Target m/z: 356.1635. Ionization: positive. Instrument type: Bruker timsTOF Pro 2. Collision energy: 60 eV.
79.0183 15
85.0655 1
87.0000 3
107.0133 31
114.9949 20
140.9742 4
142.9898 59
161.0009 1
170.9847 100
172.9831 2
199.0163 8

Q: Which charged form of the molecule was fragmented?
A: [M+H]+
Q: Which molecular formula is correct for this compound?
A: C18H26ClNO4
Q: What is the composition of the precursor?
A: C18H27ClNO4+
Q: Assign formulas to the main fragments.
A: 199.0163 C9H8ClO3+; 107.0133 C6H3O2+; 79.0183 C5H3O+
Q: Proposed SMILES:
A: CCCOc1c(Cl)cc(C(=O)N(C)C2CC(OC)C2)cc1OCC
